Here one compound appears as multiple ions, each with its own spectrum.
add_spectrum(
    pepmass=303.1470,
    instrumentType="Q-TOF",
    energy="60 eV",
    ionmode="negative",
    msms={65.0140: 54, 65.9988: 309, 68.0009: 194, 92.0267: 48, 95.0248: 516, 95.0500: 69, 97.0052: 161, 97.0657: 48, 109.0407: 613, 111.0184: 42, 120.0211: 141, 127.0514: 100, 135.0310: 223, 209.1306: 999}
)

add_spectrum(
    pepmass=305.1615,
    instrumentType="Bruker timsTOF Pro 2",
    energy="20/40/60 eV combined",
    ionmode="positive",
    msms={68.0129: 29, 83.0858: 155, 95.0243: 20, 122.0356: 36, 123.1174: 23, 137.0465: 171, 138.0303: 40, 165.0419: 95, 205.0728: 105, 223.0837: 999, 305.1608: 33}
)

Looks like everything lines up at 304.1543 from 303.1470 as [M-H]-; 304.1542 from 305.1615 as [M+H]+ neutral.
Based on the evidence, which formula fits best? C15H20N4O3. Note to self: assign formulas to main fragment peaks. from the [M-H]- precursor, 209.1306 C11H17N2O2-, 135.0310 C5H3N4O-, 109.0407 C5H5N2O-, 95.0248 C4H3N2O-, 68.0009 C2N2O-. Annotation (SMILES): C1CCCCC1OC(CC)c1nc(-c2cc(O)ncn2)no1.
